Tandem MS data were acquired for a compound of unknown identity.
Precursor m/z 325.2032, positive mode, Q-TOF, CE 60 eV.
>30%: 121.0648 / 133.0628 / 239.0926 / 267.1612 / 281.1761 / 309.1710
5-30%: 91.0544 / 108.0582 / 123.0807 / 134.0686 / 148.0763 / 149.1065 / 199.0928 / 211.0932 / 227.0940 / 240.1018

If [M+H]+ is correct, the neutral compound is 325.2032 - 1.0073 = 324.1959 Da.
A 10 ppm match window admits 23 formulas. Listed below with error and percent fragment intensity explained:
C16H25FN4O2 -0.7 ppm, 77%
C17H29N2O2P -2.3 ppm, 77%
C19H24N4O +2.8 ppm, 87%
C18H29ClN2O -2.8 ppm, 81%
We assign C19H24N4O, which fits the MS/MS peaks best (+2.8 ppm; RDBE = 10).
Interpreting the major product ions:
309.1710 C18H21N4O+, loss of CH4
281.1761 C17H21N4+, loss of C2H4O
267.1612 C16H19N4+, loss of C3H6O
240.1018 C13H12N4O+, loss of C6H13
239.0926 C13H11N4O+, loss of C6H14
227.0940 C12H11N4O+, loss of C7H14
148.0763 C9H10NO+, loss of C10H15N3
121.0648 C8H9O+, loss of C11H16N4; methoxybenzyl
91.0544 C7H7+, loss of C12H18N4O; benzyl/tropylium
Each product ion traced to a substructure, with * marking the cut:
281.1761 *c1ccc2c(c1)CN(c1cc(N3CCCC(*)C3)ncn1)C2
240.1018 *N(*)c1cc(N2Cc3ccc(OC)cc3C2)ncn1
239.0926 *N(*)c1cc(N2Cc3ccc(OC)cc3C2)ncn1
148.0763 *N1Cc2ccc(OC)cc2C1
The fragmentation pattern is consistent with COc1ccc2c(c1)CN(c1cc(N3CCCC(C)C3)ncn1)C2, formula C19H24N4O.
Some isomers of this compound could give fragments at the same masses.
